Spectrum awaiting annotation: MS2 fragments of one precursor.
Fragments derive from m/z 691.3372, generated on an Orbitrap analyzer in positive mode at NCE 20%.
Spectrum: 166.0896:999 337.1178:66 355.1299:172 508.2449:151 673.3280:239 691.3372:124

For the [M+H]+ case the neutral comes to 691.3372 - 1.0073 = 690.3299 Da.
formula_candidates=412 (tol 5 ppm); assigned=C34H50N4O9S; error=+0.1 ppm; rdbe=12
Interpretation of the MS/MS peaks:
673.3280 C34H49N4O8S+, loss of water (H2O)
508.2449 C28H34N3O6+, loss of C6H17NO3S
166.0896 C6H16NO2S+, loss of C28H35N3O7
The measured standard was Dalfopristin (C34H50N4O9S), SMILES CCN(CC)CCS(=O)(=O)C1CCN2C(=O)c3coc(n3)CC(=O)CC(O)C=C(C)C=CCNC(=O)C=CC(C)C(C(C)C)OC(=O)C12.
Based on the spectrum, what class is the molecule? Macrolide lactams
